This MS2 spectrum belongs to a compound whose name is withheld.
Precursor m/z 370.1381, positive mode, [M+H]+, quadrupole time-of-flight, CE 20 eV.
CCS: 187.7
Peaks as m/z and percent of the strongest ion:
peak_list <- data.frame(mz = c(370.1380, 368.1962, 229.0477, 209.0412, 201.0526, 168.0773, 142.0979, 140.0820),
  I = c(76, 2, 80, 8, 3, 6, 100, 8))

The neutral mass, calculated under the [M+H]+ assumption, is 370.1381 - 1.0073 = 369.1308 Da.
Only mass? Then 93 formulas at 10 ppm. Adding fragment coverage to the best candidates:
C12H16FN9O4 -0.3 ppm, 99%
C12H24N3O8P +2.0 ppm, 99%
C17H18F3N3O3 +2.2 ppm, 99%
C11H23N5O7S -2.7 ppm, 99%
C15H15N9O3 +2.8 ppm, 99%
Tied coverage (C17H18F3N3O3 / C15H15N9O3). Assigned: C17H18F3N3O3 | +2.2 ppm | RDBE 9
Which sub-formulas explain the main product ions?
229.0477 C11H8F3O2+, loss of C6H11N3O
209.0412 C11H7F2O2+, loss of C6H12FN3O
168.0773 C7H10N3O2+, loss of C10H9F3O
142.0979 C6H12N3O+, loss of C11H7F3O2
140.0820 C6H10N3O+, loss of C11H9F3O2
These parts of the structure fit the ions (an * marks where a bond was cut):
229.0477 *C(=O)C1CC1c1ccc(OC(F)(F)F)cc1
168.0773 *C(=O)N1CCN2C(=O)NCC2C1
142.0979 *N1CCN2C(=O)NCC2C1
140.0820 *N1CCN2C(=O)NCC2C1
Identity: 7-{2-[4-(trifluoromethoxy)phenyl]cyclopropanecarbonyl}-octahydroimidazo[1,5-a]pyrazin-3-one, C17H18F3N3O3, structure O=C(C1CC1c1ccc(OC(F)(F)F)cc1)N1CCN2C(=O)NCC2C1.
